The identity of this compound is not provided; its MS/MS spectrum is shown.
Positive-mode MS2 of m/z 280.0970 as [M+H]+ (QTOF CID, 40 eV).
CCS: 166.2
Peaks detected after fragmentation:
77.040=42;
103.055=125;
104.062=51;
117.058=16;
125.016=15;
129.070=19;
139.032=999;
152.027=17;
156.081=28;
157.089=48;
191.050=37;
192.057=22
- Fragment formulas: 139.032 C8H8Cl+, 104.062 C8H8+, 103.055 C8H7+, 77.040 C6H5+
- m/z 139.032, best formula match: C8H8Cl+
- Diagnostic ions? 77.040 = phenyl
- Which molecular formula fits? C12H14ClN5O
- What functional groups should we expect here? urea, benzene ring, aryl chloride
- What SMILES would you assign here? Cc1cc(Cl)ccc1Cn1cc(CNC(N)=O)nn1
